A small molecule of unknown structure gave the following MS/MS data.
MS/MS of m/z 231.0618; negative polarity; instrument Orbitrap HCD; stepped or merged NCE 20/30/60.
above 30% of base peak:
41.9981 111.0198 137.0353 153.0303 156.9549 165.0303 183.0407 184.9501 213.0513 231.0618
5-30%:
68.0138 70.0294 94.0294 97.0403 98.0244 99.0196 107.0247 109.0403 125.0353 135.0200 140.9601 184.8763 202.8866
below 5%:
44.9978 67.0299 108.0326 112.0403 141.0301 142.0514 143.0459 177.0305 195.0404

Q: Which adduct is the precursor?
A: [M-H]-
Q: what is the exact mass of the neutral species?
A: 232.0695
Q: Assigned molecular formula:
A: C8H12N2O6
Q: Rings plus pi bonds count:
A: 4
Q: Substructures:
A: lactam, alcohol, piperidine
Q: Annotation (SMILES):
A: O=C1NC2C(O)C(O)C(O)C(CO)N2C1=O
Q: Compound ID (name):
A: kifunensine
